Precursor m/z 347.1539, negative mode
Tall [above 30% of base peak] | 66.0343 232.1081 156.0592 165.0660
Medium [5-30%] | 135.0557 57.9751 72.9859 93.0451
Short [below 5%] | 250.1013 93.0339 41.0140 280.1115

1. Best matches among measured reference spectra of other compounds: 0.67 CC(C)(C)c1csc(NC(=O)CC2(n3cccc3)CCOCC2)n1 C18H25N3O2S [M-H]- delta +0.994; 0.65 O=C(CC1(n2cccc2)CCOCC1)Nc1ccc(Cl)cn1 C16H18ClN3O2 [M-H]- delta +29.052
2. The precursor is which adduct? [M-H]-
3. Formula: C17H24N4O2S
4. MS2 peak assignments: 250.1013 C12H16N3OS-, 156.0592 C6H10N3S-, 135.0557 C7H7N2O-, 66.0343 C4H4N-
5. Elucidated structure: CC(C)Cc1nnc(NC(=O)CC2(n3cccc3)CCOCC2)s1
6. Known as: EiM08-38804
7. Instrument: Orbitrap ID-X
8. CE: 60% (normalized)
